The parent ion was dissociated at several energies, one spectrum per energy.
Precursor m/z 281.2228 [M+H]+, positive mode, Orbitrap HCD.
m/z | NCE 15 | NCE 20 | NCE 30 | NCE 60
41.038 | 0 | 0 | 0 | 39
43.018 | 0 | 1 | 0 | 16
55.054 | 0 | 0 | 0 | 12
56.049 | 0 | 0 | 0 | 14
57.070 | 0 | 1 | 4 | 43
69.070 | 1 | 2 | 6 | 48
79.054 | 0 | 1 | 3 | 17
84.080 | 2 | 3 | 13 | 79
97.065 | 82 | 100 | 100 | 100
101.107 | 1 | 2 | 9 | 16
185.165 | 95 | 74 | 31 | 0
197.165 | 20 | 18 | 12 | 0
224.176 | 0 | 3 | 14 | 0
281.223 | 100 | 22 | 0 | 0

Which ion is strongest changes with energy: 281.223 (C16H29N2O2+) at the low end, 97.065 (C6H9O+) at the high end.
fragments	197.165 C11H21N2O+; 185.165 C10H21N2O+; 101.107 C5H13N2+; 97.065 C6H9O+; 84.080 C5H10N+; 79.054 C6H7+; 69.070 C5H9+; 57.070 C4H9+
formula	C16H28N2O2
smiles	CC(C)CC(=O)N1CCC(NC(=O)C2CC2(C)C)CC1
